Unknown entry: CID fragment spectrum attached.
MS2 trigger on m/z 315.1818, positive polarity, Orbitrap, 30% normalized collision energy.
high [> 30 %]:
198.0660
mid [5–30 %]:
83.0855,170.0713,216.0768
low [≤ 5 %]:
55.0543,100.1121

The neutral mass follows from [M+H]+ as 315.1818 - 1.0073 = 314.1745 Da.
Entry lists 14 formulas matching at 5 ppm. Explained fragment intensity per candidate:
C8H24FN8O2P +0.4 ppm, 100%
C17H22N4O2 +0.8 ppm, 100%
C9H26N6O4S +2.9 ppm, 100%
C12H23ClN8 +3.5 ppm, 93%
Tied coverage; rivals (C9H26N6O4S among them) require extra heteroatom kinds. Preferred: C17H22N4O2, +0.8 ppm, RDBE 9.
Explaining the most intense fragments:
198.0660 C11H8N3O+, loss of C6H15NO
170.0713 C10H8N3+, loss of C7H15NO2
100.1121 C6H14N+, loss of C11H9N3O2
83.0855 C6H11+, loss of C11H12N4O2
Best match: CCC(C)C(CO)NC(=O)c1cccc(Nc2ncccn2)c1 [C17H22N4O2]
